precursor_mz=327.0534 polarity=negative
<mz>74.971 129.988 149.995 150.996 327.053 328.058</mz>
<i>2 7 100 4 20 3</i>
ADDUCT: [M-H]-
NEUTRAL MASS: 328.0606
CANDIDATE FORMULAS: C13H11F3N4OS (+0.3 ppm), C11H16F3N2O2PS (-4.7 ppm), C13H14FN2O5P (-5.4 ppm), C13H9ClN8O (+5.8 ppm), C9H14ClFN4O6 (+6.4 ppm); 92 CHNOPSFCl formulas within 10 ppm
FORMULA: C13H11F3N4OS
PRECURSOR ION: C13H10F3N4OS-
SMILES: O=C(Nc1nnc(C(F)F)s1)NC1CC1c1ccc(F)cc1
INSTRUMENT: Bruker timsTOF Pro 2
COLLISION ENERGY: 20/40/60 eV combined
CCS: 171.1
